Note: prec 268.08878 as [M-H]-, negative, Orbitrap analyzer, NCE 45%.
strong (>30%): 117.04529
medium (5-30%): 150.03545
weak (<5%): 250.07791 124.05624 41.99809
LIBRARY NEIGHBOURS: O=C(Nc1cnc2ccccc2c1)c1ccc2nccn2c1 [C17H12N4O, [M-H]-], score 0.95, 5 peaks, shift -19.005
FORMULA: C15H12FN3O
PRECURSOR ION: C15H11FN3O-
SMILES: Cc1cc(F)ccc1NC(=O)c1ccc2nccn2c1
